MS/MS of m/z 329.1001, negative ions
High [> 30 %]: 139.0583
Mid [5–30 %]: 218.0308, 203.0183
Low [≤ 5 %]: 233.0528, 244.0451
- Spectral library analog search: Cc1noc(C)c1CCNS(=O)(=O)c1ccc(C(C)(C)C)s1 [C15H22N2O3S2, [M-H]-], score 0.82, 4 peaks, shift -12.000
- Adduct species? [M-H]-
- Deduce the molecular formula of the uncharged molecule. C14H22N2O3S2
- Best-matching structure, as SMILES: C(C)(C)(C)c1ccc(S(=O)(=O)N2CCC(C(=O)NC)C2)s1
- Instrument: Bruker timsTOF Pro 2
- Which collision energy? 40 eV
- Collision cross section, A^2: 174.8
